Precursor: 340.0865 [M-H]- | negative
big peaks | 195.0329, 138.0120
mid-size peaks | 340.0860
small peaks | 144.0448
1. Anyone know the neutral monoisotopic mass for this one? 341.0931
2. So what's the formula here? C18H16ClN3O2
3. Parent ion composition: C18H15ClN3O2-
4. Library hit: 2-chloro-N-methyl-4-{[(3-phenyl-1,2-oxazol-5-yl)methyl]amino}benzamide
5. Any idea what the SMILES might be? CNC(=O)c1ccc(NCc2cc(-c3ccccc3)no2)cc1Cl
6. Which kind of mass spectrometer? Bruker timsTOF Pro 2
7. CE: 20/40/60 eV combined
8. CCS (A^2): 187.3
